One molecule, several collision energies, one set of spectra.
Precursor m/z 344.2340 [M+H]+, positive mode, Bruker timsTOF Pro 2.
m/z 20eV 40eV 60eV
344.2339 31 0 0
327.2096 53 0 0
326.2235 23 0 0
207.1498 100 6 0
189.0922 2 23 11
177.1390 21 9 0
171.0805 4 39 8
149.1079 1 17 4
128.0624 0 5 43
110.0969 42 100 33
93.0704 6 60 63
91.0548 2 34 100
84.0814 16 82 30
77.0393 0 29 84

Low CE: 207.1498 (C12H19N2O+) most intense. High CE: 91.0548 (C7H7+) most intense.
Q: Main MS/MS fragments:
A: 327.2096 C20H27N2O2+; 326.2235 C20H28N3O+; 207.1498 C12H19N2O+; 177.1390 C11H17N2+; 171.0805 C12H11O+; 149.1079 C9H13N2+; 128.0624 C10H8+; 110.0969 C7H12N+
Q: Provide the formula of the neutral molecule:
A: C20H29N3O2
Q: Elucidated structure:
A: COc1cccc(NC2CCN(C(=O)C3(N)CC4(CCC4)C3)CC2)c1
